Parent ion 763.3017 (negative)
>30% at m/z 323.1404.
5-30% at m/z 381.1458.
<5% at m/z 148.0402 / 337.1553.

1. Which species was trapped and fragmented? [2M-H]-
2. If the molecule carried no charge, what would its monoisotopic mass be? 382.1529
3. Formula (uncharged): C21H22N2O5
4. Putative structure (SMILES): c1(OCC(=O)O)cccc(CNC(=O)c2cc(C)ccc2N2CCCC2=O)c1
5. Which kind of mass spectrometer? Bruker timsTOF Pro 2
6. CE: 60 eV
7. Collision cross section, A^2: 261.6
